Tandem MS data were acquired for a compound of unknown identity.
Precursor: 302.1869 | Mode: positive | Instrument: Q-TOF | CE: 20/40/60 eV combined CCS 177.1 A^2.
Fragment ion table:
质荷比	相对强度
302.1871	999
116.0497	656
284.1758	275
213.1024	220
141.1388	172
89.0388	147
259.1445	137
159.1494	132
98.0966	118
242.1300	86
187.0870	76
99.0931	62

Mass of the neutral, [M+H]+ basis: 302.1869 - 1.0073 = 301.1796 Da
Mass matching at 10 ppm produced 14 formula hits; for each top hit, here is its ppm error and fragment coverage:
C9H25ClFN7O +1.0 ppm, 45%
C8H25FN7O2P +1.6 ppm, 58%
C17H23N3O2 +2.0 ppm, 97%
C12H24ClN7 +4.8 ppm, 39%
C10H20FN9O +7.1 ppm, 59%
The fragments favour C17H23N3O2 (+2.0 ppm; RDBE 8).
The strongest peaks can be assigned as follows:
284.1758 C17H22N3O+, loss of water (H2O)
259.1445 C15H19N2O2+, loss of C2H5N
242.1300 C14H16N3O+, loss of C3H8O
213.1024 C13H13N2O+, loss of C4H11NO
159.1494 C8H19N2O+, loss of C9H5NO
141.1388 C8H17N2+, loss of C9H7NO2
116.0497 C8H6N+, loss of C9H18N2O2
98.0966 C6H12N+, loss of C11H12N2O2
89.0388 C7H5+, loss of C10H19N3O2
Fragmentation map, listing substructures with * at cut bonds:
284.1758 *C(CC)CN1CCN(C(=O)Cc2ccc(C#N)cc2)CC1
259.1445 *CC(O)CN1CCN(C(=O)Cc2ccc(*)cc2)CC1
242.1300 *CN1CCN(C(=O)Cc2ccc(C#N)cc2)CC1
213.1024 *CCN(CC*)C(=O)Cc1ccc(C#N)cc1
Formula C17H23N3O2 - structure CCC(O)CN1CCN(C(=O)Cc2ccc(C#N)cc2)CC1.
